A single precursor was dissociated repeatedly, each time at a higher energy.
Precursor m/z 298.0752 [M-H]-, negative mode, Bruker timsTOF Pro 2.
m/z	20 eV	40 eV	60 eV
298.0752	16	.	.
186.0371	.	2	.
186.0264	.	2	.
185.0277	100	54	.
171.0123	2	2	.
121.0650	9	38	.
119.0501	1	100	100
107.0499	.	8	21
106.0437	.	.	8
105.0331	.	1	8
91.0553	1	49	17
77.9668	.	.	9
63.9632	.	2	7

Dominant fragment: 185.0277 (C8H9O3S-) at low energy, 119.0501 (C8H7O-) at high energy.
{"fragments": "185.0277 C8H9O3S-; 121.0650 C8H9O-; 119.0501 C8H7O-; 107.0499 C7H7O-; 91.0553 C7H7-", "formula": "C13H17NO5S", "name": "(2S)-1-(2-methoxy-5-methylbenzenesulfonyl)pyrrolidine-2-carboxylic acid", "smiles": "COc1ccc(C)cc1S(=O)(=O)N1CCCC1C(=O)O"}
